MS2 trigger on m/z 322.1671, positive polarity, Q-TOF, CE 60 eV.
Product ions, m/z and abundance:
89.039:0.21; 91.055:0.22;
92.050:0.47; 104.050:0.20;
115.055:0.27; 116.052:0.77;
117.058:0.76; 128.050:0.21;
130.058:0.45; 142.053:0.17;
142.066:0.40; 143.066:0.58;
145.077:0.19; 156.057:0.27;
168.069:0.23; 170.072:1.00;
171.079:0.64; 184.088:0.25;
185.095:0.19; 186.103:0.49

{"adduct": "[M+H]+", "formula": "C18H19N5O", "rdbe": "12", "groups": "amide, pyridine, pyrazole", "smiles": "Cc1cccnc1NC(=O)c1cc(C2CC2)nc2c1c(C)nn2C", "name": "6-cyclopropyl-1,3-dimethyl-N-(3-methylpyridin-2-yl)-1H-pyrazolo[3,4-b]pyridine-4-carboxamide"}
